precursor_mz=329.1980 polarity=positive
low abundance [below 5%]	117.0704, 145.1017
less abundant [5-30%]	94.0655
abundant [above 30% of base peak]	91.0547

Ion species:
[M+H]+
Formulas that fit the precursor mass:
C12H30Cl2N6 (-0.5 ppm), C18H24N4O2 (+2.4 ppm), C12H26F2N4O4 (-4.5 ppm), C11H29FN6S2 (+8.6 ppm); 30 CHNOPSFCl formulas within 10 ppm
Identify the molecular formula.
C18H24N4O2
State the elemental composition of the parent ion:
C18H25N4O2+
Identify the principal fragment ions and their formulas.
145.1017 C11H13+; 117.0704 C9H9+; 94.0655 C6H8N+; 91.0547 C7H7+
What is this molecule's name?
N-(1-cyclopropyl-2-phenylethyl)-2-[4-(2-hydroxypropyl)-1H-1,2,3-triazol-1-yl]acetamide
Structure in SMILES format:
CC(O)Cc1cn(CC(=O)NC(Cc2ccccc2)C2CC2)nn1
Instrument:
Bruker timsTOF Pro 2
Collision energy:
40 eV
CCS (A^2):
183.8
